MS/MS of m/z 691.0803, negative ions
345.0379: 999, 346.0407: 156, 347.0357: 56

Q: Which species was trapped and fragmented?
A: [2M-H]-
Q: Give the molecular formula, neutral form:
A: C16H14N2O3S2
Q: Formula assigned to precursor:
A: C32H27N4O6S4-
Q: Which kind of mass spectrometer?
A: Bruker timsTOF Pro 2
Q: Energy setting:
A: 40 eV
Q: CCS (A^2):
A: 250.9
